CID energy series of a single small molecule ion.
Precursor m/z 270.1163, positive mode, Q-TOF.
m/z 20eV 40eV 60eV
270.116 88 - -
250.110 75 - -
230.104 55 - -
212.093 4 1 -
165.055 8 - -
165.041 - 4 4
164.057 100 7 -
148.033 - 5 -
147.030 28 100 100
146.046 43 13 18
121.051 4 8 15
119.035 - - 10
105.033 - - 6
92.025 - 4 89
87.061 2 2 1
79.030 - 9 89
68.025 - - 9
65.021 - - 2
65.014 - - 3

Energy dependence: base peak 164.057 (C6H6N5O+) at low CE -> 147.030 (C6H3N4O+) at high CE.
1. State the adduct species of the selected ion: [M+H]+
2. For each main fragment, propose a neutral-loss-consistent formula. 250.110 C11H13FN5O+, 230.104 C11H12N5O+, 164.057 C6H6N5O+, 147.030 C6H3N4O+, 146.046 C6H4N5+, 121.051 C5H5N4+
3. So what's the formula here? C11H13F2N5O
4. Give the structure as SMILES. CC(F)(F)C(C)(C)NC(=O)c1nc2ncccn2n1
5. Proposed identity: N-(3,3-difluoro-2-methylbutan-2-yl)-[1,2,4]triazolo[1,5-a]pyrimidine-2-carboxamide
